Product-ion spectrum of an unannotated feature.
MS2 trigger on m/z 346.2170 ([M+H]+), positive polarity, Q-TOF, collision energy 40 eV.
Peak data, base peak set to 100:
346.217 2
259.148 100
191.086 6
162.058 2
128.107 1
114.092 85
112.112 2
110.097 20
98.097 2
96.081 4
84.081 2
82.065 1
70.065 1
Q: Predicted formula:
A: C16H31N3O3S
Q: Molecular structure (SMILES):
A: O=S(=O)(NC1CCCC1)C1CCCN(CCN2CCOCC2)C1
